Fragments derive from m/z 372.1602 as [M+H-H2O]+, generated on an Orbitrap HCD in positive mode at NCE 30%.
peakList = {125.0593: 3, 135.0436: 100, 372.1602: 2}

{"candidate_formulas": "C24H23NO4 (+2.0 ppm), C10H26ClFN9O2P (+3.9 ppm), C18H24N5O3P (+4.7 ppm); 45 CHNOPSFCl formulas within 5 ppm", "formula": "C24H23NO4", "diagnostic_ions": "135.0436 = methylenedioxybenzyl or methoxybenzoyl", "groups": "amide, ketone, methoxy, benzene ring", "smiles": "CCC(Oc1cccc(NC(=O)c2cccc(OC)c2)c1)C(=O)c1ccccc1"}
